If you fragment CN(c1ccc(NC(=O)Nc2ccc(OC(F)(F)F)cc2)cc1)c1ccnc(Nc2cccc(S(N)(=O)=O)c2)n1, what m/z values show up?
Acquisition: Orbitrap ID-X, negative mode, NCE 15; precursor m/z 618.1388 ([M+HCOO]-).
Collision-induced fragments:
[41.0138]=2 / [369.1118]=90 / [395.0912]=62 / [572.1308]=100
